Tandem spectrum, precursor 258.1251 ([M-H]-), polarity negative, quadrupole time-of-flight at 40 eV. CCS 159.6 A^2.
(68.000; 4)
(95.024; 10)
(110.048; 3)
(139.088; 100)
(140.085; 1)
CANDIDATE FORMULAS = C14H17N3O2 (+1.2 ppm), C9H18ClN7 (+4.5 ppm), C12H22NO3P (-5.2 ppm); 12 CHNOPSFCl formulas within 10 ppm
FORMULA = C14H17N3O2
PRECURSOR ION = C14H16N3O2-
FRAGMENTS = 68.000 C2N2O-
SMILES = CCC(CC)C(=O)Nc1nonc1-c1ccccc1
NAME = 2-ethyl-N-(4-phenyl-1,2,5-oxadiazol-3-yl)butanamide
